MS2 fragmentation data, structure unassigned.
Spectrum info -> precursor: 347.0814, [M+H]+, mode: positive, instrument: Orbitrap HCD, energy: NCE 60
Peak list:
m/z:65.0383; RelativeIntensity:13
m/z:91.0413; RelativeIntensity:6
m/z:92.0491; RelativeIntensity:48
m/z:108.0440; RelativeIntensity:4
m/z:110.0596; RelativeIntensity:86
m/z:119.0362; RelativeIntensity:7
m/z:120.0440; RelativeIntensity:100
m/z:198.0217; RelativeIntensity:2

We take [M+H]+, so the intact neutral weighs 347.0814 - 1.0073 = 346.0741 Da.
Formula: C15H14N4O4S, +1.6 ppm, RDBE 11 (one of 55 candidates at 5 ppm).
Reading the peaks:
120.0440 C7H6NO+, loss of C8H9N3O3S
92.0491 C6H6N+, loss of C9H9N3O4S
91.0413 C6H5N+, loss of C9H10N3O4S
Fragment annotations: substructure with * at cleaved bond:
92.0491 *Nc1cccc(*)c1
91.0413 *Nc1cccc(*)c1
The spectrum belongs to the C15H14N4O4S compound Cc1noc2ncc(NC(=O)c3cccc(NS(C)(=O)=O)c3)cc12.
